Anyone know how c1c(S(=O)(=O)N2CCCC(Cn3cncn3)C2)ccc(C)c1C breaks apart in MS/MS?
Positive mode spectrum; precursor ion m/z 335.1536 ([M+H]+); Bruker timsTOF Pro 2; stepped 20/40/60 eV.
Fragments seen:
dominant (> 30 %): 105.070	335.154. intermediate (5–30 %): 77.039	79.055	103.055	169.032	212.075	266.122. minor (≤ 5 %): 96.082.
CCS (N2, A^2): 178.6
